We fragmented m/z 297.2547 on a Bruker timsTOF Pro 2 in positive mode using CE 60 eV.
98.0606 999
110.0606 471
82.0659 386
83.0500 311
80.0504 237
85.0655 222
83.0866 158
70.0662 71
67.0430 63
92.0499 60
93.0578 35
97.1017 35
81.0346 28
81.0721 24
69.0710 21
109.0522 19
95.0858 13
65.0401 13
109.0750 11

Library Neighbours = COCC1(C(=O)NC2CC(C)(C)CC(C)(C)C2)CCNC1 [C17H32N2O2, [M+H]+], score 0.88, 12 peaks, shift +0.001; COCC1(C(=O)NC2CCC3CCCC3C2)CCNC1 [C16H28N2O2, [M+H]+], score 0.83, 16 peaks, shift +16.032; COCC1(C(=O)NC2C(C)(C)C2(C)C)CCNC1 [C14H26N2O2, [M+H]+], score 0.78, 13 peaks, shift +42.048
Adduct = [M+H]+
Formula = C17H32N2O2
Fragments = 110.0606 C6H8NO+, 98.0606 C5H8NO+, 85.0655 C5H9O+, 83.0866 C6H11+, 83.0500 C5H7O+, 82.0659 C5H8N+, 80.0504 C5H6N+, 70.0662 C4H8N+
Smiles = COC1(C(=O)NC(C)CCC2CCCCC2)CCNCC1
